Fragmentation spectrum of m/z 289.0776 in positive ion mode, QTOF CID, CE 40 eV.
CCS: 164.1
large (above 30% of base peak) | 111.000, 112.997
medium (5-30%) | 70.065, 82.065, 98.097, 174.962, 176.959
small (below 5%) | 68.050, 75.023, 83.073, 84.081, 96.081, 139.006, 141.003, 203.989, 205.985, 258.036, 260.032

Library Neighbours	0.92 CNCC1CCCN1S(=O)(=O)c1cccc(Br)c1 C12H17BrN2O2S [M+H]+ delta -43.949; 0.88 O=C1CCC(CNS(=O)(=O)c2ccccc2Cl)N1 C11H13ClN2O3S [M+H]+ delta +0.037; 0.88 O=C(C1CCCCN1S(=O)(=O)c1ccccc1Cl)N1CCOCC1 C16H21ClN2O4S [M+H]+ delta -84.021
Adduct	[M+H]+
Formula	C12H17ClN2O2S
Fragments	174.962 C6H4ClO2S+, 111.000 C6H4Cl+, 98.097 C6H12N+
Smiles	CNCC1CCCN1S(=O)(=O)c1cccc(Cl)c1
Name	{[1-(3-chlorobenzenesulfonyl)pyrrolidin-2-yl]methyl}(methyl)amine
